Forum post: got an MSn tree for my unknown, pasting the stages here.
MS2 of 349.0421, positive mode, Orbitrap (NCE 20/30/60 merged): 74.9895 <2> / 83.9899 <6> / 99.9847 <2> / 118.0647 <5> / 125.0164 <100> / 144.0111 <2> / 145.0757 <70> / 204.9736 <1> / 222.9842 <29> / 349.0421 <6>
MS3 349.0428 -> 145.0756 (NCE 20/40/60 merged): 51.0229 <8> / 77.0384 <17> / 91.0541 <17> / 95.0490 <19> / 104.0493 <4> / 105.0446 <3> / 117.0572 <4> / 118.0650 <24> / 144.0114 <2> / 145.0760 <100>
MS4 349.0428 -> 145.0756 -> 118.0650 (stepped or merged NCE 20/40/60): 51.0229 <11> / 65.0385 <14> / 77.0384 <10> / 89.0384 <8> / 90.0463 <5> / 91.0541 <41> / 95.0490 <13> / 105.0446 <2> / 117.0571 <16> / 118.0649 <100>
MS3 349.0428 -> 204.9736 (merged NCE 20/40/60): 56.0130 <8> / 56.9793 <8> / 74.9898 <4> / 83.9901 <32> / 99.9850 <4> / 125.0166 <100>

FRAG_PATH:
C14H13N4O3S2+ -(C5H4N2O3S2)-> C9H9N2+ -(CHN)-> C8H8N+
C14H13N4O3S2+ -(C9H8N2)-> C5H5N2O3S2+
adduct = [M+H]+
formula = C14H12N4O3S2
smiles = Cc1ncc(C(=O)NS(=O)(=O)c2cnn(-c3ccccc3)c2)s1
